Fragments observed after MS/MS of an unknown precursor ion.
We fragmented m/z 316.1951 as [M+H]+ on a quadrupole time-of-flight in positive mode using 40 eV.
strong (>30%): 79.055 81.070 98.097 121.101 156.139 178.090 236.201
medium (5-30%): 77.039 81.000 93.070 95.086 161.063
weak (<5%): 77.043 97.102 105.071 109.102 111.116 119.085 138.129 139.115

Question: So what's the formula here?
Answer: C16H29NO3S
Question: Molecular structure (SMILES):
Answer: CS(=O)(=O)C1CCCC(NC(=O)CCC2CCCCC2)C1
